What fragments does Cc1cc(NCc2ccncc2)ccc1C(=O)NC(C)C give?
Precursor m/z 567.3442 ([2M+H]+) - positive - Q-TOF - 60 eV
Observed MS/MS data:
* [225.1027,100]
* [199.1247,13] "C13H15N2+"
* [107.0759,5] "C7H9N+"
* [93.0570,5] "C6H7N+"
* [177.1052,2] "C10H13N2O+"
CCS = 240.1
